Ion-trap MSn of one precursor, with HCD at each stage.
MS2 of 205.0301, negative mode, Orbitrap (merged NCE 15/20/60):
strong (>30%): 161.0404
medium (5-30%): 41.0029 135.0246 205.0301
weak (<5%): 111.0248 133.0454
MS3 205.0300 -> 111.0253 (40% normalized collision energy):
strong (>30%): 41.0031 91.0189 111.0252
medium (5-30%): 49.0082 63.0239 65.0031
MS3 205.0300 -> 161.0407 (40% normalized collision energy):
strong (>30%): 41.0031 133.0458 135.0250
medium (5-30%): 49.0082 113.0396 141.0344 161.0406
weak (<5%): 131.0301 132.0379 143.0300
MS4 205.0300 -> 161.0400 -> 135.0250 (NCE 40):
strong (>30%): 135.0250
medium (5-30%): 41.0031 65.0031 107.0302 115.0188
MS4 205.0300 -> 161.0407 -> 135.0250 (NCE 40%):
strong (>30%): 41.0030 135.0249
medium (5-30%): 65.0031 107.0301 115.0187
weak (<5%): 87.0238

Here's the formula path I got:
C11H6FO3- -(C5H2O2)-> C6H4FO-
C11H6FO3- -(CO2)-> C10H6FO- -(C2H2)-> C8H4FO-
C11H6FO3- -(CO2)-> C10H6FO- -(C2H2)-> C8H4FO-
{"adduct": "[M-H]-", "formula": "C11H7FO3", "smiles": "O=C(O)c1cc(F)ccc1-c1ccoc1"}
